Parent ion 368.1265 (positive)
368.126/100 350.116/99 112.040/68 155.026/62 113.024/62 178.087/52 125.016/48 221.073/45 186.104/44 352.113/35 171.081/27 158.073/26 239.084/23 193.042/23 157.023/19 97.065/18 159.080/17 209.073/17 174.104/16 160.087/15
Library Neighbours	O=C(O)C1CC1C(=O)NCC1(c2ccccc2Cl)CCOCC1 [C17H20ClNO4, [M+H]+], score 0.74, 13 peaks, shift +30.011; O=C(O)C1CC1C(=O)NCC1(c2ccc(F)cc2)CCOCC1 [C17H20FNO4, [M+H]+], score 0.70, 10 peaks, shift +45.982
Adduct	[M+H]+
Formula	C18H22ClNO5
Fragments	350.116 C18H21ClNO4+; 155.026 C8H8ClO+; 112.040 C5H6NO2+
Groups	carboxylic acid, amide, methoxy, benzene ring, aryl chloride
Smiles	COc1ccc(Cl)cc1C1(CNC(=O)C2CC2C(=O)O)CCOCC1
Instrument	Bruker timsTOF Pro 2
Collision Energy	20/40/60 eV combined
Ccs	187.0
